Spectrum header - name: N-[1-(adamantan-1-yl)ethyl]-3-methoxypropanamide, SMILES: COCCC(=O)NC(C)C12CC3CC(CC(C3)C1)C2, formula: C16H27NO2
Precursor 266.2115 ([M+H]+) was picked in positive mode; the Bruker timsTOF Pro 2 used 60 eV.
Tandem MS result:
(67.0540, 18), (77.0382, 72), (79.0540, 100), (81.0697, 64), (91.0543, 67),
(93.0702, 80), (95.0857, 35), (105.0698, 19), (107.0858, 50), (121.1012, 27),
(135.1172, 24), (163.1489, 9)
